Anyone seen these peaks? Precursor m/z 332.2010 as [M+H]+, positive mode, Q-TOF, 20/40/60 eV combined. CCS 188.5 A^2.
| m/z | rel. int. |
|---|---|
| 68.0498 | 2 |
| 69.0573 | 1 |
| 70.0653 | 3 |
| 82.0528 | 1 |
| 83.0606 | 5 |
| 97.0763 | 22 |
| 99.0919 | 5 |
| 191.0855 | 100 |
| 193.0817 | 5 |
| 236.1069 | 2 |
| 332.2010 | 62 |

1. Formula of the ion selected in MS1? C15H30N3O3S+
2. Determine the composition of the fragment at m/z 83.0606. C4H7N2+
3. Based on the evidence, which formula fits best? C15H29N3O3S
4. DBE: 3
5. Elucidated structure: CCS(=O)(=O)N1CCN(CC(=O)NC2CCCCCC2)CC1
6. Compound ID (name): N-cycloheptyl-2-[4-(ethanesulfonyl)piperazin-1-yl]acetamide
